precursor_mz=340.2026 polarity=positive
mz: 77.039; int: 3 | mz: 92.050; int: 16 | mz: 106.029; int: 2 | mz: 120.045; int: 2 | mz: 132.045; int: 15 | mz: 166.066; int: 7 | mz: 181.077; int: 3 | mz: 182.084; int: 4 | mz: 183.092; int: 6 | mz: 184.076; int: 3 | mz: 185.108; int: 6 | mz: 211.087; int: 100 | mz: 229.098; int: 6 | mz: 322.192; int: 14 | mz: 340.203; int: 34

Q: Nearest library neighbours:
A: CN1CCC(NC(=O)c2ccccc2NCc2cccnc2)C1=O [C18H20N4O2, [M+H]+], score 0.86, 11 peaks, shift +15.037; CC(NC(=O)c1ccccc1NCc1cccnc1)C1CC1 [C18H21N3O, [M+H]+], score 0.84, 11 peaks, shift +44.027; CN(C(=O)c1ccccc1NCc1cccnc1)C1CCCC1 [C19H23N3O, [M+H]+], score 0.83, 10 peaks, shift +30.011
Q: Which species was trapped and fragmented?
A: [M+H]+
Q: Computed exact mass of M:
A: 339.1947
Q: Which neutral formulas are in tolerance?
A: C20H25N3O2 (+1.9 ppm), C18H30NO3P (-3.0 ppm), C14H27F2N3O4 (-4.8 ppm); 29 CHNOPSFCl formulas within 10 ppm
Q: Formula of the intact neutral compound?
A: C20H25N3O2
Q: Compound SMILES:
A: O=C(NCC1CCCCC1O)c1ccccc1NCc1cccnc1
Q: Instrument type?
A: Bruker timsTOF Pro 2
Q: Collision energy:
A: 20/40/60 eV combined
Q: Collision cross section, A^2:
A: 180.0
